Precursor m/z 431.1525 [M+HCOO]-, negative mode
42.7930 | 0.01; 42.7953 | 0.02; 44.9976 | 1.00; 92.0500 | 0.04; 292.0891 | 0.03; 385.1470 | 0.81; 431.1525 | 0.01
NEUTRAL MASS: 386.1543
CANDIDATE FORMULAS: C23H19FN4O (0.0 ppm), C13H17F3N10O (+1.1 ppm), C15H32ClN2O3PS (-4.4 ppm), C22H24ClFN2O (-4.7 ppm); 57 CHNOPSFCl formulas within 5 ppm
FORMULA: C23H19FN4O
FRAGMENTS: 385.1470 C23H18FN4O-, 92.0500 C6H6N-
SMILES: C(=O)(Cc1cccnc1)NCc1cn(-c2ccccc2)nc1-c1ccc(F)cc1
INSTRUMENT: Orbitrap ID-X
COLLISION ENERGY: NCE 15%
